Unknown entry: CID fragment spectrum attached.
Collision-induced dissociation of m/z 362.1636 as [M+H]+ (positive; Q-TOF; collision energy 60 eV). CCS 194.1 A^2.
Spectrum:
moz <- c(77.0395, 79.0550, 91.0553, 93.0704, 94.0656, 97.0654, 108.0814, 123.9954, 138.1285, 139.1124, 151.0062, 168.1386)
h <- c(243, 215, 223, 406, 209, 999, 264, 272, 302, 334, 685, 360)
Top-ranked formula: C19H24ClN3O2. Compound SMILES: CC1(C)CN(CCC(=O)Nc2ccc(C#N)c(Cl)c2)C1C1CCCO1.
